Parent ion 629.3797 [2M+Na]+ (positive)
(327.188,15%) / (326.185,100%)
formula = C17H25N3O2
smiles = NC(=O)c1cccc(CCNC(=O)NCCC2CCCC2)c1
instrument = Bruker timsTOF Pro 2
collision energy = stepped 20/40/60 eV
ccs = 249.1
